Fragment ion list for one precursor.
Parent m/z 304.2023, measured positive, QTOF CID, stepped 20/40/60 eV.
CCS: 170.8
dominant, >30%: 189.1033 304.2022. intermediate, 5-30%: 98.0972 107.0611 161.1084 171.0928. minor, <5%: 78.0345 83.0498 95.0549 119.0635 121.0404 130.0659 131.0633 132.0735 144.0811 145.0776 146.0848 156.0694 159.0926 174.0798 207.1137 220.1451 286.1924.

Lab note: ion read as [M+H]+, so M = 304.2023 - 1.0073 = 303.1950 Da.
Mass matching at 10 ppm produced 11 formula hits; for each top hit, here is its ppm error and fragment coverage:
C17H25N3O2 +1.1 ppm, 93%
C12H26ClN7 +4.0 ppm, 52%
C10H22FN9O +6.2 ppm, 80%
C15H24F3N3 +9.2 ppm, 16%
C13H21N9 +10.0 ppm, 42%
Formula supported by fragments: C17H25N3O2, +1.1 ppm, RDBE 7.
Peak-by-peak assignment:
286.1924 C17H24N3O+, loss of water (H2O)
220.1451 C12H18N3O+, loss of C5H8O
189.1033 C11H13N2O+, loss of C6H13NO
171.0928 C11H11N2+, loss of C6H15NO2
161.1084 C10H13N2+, loss of C7H13NO2
144.0811 C10H10N+, loss of C7H16N2O2
107.0611 C6H7N2+, loss of C11H19NO2
98.0972 C6H12N+, loss of C11H14N2O2
78.0345 C5H4N+, loss of C12H22N2O2
Substructure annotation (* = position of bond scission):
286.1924 *CC1(CN(C)C(=O)C2CN(c3ccccn3)CC2C)CC1
220.1451 *N(C)C(=O)C1CN(c2ccccn2)CC1C
189.1033 *C(=O)C1CN(c2ccccn2)CC1C
161.1084 *C1CN(c2ccccn2)CC1C
Best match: CC1CN(c2ccccn2)CC1C(=O)N(C)CC1(CO)CC1 [C17H25N3O2]
Similar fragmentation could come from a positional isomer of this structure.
